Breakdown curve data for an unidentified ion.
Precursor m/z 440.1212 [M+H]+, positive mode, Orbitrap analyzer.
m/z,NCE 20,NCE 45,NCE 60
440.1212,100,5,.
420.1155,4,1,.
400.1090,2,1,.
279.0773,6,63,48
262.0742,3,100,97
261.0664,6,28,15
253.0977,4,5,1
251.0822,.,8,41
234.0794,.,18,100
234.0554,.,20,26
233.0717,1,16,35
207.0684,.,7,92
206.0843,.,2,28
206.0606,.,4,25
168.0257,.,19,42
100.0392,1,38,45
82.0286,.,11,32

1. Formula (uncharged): C23H16F3N3O3
2. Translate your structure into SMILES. O=C(Nc1cccc(C(F)(F)F)c1)c1cccc2cc(Oc3cc(CO)ncn3)ccc12
